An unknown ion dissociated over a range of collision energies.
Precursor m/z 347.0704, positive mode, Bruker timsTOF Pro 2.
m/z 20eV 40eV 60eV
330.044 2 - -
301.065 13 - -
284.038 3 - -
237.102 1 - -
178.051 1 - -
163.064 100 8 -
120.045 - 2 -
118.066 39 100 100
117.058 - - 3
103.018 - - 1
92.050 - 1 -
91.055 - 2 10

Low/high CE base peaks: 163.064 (C9H9NO2+) / 118.066 (C8H8N+).
What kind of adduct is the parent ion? [M+H]+. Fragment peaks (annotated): 301.065 C15H13N2O3S+, 163.064 C9H9NO2+, 118.066 C8H8N+, 91.055 C7H7+. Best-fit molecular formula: C16H14N2O5S. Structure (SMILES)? NC(=O)c1cccc(S(=O)(=O)N2c3ccccc3CC2C(=O)O)c1.
